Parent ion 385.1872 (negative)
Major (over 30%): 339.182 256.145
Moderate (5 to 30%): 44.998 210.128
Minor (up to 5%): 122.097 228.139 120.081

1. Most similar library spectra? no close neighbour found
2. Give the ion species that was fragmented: [M+HCOO]-
3. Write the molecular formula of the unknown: C19H24N4O2
4. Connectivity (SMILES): O=C(NC1CC1)C(c1ccccc1)n1cc(C2(O)CCCCC2)nn1
5. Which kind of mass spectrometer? Orbitrap ID-X
6. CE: NCE 15%
